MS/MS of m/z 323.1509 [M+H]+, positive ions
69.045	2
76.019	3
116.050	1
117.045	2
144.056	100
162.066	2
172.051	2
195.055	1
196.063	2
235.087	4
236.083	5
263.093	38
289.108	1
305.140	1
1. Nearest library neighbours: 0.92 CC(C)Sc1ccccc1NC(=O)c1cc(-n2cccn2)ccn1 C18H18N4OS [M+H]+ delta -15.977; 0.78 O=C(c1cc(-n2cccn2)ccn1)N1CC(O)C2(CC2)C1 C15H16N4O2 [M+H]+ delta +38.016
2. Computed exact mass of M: 322.1430
3. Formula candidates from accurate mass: C13H21F3N4S (-0.9 ppm), C18H18N4O2 (+2.0 ppm), C12H20F2N4O4 (-5.1 ppm), C15H28ClO3P (-8.8 ppm), C11H23N4O5P (+9.4 ppm); 39 CHNOPSFCl formulas within 10 ppm
4. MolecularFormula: C18H18N4O2
5. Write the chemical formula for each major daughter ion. 263.093 C15H11N4O+; 235.087 C15H11N2O+; 144.056 C8H6N3+
6. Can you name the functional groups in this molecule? amide; benzene ring; pyridine; pyrazole
7. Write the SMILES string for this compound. CC(C)Oc1ccccc1NC(=O)c1cc(-n2cccn2)ccn1
8. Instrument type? Bruker timsTOF Pro 2
9. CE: 40 eV
10. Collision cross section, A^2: 176.4
